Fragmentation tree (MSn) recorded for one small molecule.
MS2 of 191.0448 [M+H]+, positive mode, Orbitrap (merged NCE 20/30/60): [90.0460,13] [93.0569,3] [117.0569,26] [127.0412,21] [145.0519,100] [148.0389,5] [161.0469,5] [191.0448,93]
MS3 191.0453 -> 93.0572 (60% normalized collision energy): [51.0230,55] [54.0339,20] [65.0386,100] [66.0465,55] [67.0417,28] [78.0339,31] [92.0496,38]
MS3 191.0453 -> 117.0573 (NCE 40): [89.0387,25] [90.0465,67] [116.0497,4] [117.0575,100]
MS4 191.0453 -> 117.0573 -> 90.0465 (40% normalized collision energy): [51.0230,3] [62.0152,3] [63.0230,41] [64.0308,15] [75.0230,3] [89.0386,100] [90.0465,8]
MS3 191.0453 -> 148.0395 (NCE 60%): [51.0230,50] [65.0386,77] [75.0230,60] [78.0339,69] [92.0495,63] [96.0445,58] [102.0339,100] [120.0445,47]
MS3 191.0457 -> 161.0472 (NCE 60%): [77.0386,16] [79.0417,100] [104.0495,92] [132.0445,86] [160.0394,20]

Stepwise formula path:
C9H7N2O3+ -(CNO3)-> C8H7N+ -(CHN)-> C7H6+
C9H7N2O3+ -(CHNO)-> C8H6NO2+
C9H7N2O3+ -(NO)-> C9H7NO2+
Give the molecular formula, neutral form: C9H6N2O3. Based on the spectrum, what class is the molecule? Nitroquinolines and derivatives. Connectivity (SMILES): O=[N+]([O-])c1ccc(O)c2ncccc12. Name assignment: Nitroxoline.
